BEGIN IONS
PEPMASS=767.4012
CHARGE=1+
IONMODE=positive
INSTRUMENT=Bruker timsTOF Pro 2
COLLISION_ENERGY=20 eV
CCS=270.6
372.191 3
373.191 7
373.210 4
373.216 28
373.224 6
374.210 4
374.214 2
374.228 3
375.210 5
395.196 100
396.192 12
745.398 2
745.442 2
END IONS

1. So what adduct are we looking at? [2M+Na]+
2. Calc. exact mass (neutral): 372.2049
3. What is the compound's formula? C21H28N2O4
